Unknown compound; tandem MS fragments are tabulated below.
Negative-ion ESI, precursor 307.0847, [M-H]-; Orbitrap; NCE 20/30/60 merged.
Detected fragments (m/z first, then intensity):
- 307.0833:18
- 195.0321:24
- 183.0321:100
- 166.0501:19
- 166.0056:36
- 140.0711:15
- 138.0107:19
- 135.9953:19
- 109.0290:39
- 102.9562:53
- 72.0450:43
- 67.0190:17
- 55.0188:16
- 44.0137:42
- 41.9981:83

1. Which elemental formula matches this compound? C15H17ClN2O3
2. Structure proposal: O=C(NCCC(O)c1ccco1)NCc1ccc(Cl)cc1
